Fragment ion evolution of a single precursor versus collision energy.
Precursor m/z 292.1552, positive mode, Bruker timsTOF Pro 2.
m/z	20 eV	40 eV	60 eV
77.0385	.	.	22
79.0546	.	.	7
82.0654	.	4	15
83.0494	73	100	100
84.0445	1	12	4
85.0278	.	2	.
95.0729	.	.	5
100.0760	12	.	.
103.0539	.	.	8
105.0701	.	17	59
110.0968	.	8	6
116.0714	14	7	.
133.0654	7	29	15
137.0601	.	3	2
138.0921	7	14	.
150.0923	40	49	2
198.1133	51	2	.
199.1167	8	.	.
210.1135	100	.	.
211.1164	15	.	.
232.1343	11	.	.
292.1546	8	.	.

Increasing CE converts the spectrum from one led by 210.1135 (C11H16NO3+) to one led by 83.0494 (C5H7O+).
Adduct	[M+H]+
Formula	C16H21NO4
Smiles	COC(=O)C(C)(COc1ccccc1)NC(=O)C1CC1C
